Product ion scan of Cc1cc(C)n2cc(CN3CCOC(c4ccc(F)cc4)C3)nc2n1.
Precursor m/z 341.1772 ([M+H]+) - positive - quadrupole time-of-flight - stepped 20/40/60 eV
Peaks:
dominant (over 30%): 160.087, 341.178 | intermediate (5 to 30%): 107.061, 134.072, 165.072 | minor (up to 5%): 109.045, 148.087
Ion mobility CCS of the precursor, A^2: 186.2
